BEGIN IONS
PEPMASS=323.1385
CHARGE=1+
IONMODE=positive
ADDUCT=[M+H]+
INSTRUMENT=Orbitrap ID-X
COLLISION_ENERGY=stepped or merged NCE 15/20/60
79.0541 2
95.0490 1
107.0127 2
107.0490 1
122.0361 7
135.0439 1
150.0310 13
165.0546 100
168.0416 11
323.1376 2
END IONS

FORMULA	C19H18N2O3
SMILES	COc1cccc(OC)c1C(=O)Nc1ccccc1-n1cccc1
